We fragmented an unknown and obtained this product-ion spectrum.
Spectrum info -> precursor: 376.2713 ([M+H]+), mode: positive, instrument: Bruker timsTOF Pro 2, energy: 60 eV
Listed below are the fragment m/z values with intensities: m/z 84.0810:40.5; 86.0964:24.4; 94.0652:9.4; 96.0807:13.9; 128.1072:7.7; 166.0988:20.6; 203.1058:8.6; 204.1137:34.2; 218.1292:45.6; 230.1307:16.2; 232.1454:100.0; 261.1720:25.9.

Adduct [M+H]+ -> M = 376.2713 - 1.0073 = 375.2640 Da
formula_candidates=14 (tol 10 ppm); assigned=C20H33N5O2; error=+1.6 ppm; rdbe=7
Key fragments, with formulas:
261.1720 C14H21N4O+, loss of C6H13NO
232.1454 C13H18N3O+, loss of C7H16N2O
218.1292 C12H16N3O+, loss of C8H18N2O
204.1137 C11H14N3O+, loss of C9H20N2O
166.0988 C8H12N3O+, loss of C12H22N2O
86.0964 C5H12N+, loss of C15H22N4O2
84.0810 C5H10N+, loss of C15H24N4O2; tetrahydropyridinium (piperidine type)
The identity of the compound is CN(CC(O)CN1CCC(c2nccc(N3CCOCC3)n2)CC1)C1CC1, formula C20H33N5O2.
